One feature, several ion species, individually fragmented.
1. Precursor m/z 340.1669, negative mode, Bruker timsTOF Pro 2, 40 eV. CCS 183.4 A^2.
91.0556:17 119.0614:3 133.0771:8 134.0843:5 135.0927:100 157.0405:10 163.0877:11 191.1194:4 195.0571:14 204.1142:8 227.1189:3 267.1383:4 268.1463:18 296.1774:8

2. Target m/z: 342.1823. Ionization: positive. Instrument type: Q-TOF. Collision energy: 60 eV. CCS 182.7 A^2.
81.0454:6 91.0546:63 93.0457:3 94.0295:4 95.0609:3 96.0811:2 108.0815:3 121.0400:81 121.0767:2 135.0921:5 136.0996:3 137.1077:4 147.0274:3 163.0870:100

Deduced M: 341.1742 from 340.1669 as [M-H]-; 341.1750 from 342.1823 as [M+H]+.
- Give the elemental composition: C19H23N3O3
- What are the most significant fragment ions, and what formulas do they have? from the [M-H]- precursor, 268.1463 C16H18N3O-; 195.0571 C12H7N2O-; 163.0877 C9H11N2O-; 135.0927 C8H11N2-; 91.0556 C7H7-
- Molecular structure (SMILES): C(=O)(c1cnn2c1CC(C)CC2)N(Cc1ccccc1)C(C)C(=O)O
